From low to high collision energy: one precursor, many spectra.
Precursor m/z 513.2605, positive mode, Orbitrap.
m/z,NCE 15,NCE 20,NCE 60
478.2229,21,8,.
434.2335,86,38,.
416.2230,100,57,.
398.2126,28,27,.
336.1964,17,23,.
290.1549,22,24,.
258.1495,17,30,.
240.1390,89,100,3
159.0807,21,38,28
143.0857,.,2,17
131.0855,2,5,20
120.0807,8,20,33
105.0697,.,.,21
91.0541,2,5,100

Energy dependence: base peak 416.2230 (C27H30NO3+) at low CE -> 91.0541 (C7H7+) at high CE.
adduct	[M+NH4]+
fragments	478.2229 C28H32NO6+, 434.2335 C27H32NO4+, 416.2230 C27H30NO3+, 143.0857 C11H11+, 120.0807 C8H10N+, 105.0697 C8H9+, 91.0541 C7H7+
formula	C28H33NO7
smiles	CC1CC=CC2C3OC3(C)C(C)C3C(Cc4ccccc4)NC(=O)C23OC(=O)OC=CC(C)(O)C1=O
reported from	Mariannaea elegans, Aspergillus flavipes, Aspergillus clavatus and 3 more
